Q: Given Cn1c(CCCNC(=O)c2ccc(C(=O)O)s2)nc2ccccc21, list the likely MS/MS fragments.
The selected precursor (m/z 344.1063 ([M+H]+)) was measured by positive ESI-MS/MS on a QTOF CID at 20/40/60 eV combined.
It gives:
110.990	74
131.061	33
132.069	43
133.076	30
145.077	77
154.980	222
157.077	22
158.084	25
171.092	32
173.108	611
326.097	25
344.108	999
